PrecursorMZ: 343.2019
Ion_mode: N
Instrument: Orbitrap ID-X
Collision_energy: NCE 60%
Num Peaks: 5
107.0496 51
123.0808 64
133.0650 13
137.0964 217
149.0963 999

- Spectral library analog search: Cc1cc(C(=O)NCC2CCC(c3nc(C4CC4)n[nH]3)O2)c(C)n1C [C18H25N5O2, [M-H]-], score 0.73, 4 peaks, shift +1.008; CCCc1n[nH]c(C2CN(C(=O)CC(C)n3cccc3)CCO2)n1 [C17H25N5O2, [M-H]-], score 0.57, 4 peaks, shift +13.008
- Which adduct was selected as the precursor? [M-H]-
- Formula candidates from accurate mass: C16H32F3O2P (-0.1 ppm), C10H26F2N8O3 (-1.2 ppm), C15H28F4N2O2 (+1.4 ppm), C13H25FN8O2 (+2.1 ppm), C20H28N2O3 (-2.4 ppm); 14 CHNOPSFCl formulas within 5 ppm
- Write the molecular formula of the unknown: C20H28N2O3
- What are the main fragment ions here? 149.0963 C10H13O-; 137.0964 C9H13O-; 123.0808 C8H11O-
- SMILES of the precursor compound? Cc1ccc(C(C)C)c(OCC(=O)NN=C2CC(=O)CC(C)(C)C2)c1
